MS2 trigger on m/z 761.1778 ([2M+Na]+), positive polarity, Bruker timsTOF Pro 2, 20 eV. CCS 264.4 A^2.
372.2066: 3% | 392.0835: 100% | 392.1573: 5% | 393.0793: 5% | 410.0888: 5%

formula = C16H14F3N3O4
